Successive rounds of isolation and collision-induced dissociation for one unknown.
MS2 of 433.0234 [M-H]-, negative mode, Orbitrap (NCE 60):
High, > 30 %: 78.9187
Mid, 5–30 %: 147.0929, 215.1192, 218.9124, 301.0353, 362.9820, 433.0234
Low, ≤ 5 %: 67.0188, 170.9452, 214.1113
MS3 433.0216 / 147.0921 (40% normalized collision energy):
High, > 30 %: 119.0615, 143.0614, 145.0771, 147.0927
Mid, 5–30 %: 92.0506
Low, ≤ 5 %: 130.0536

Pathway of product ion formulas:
C19H18BrN2O3S-, minus C10H7BrO3S gives C9H11N2-
{"formula": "C19H19BrN2O3S", "smiles": "O=C(C1CC1)N1CCCc2ccc(NS(=O)(=O)c3ccc(Br)cc3)cc21"}
